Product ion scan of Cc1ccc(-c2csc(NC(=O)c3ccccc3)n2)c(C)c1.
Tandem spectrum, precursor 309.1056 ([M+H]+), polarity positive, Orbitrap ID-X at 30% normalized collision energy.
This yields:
**High, >30%** 105.033 [C7H5O+]
**Mid, 5-30%** 291.095 [C18H15N2S+]; 309.106 [C18H17N2OS+]
**Low, <5%** 206.063
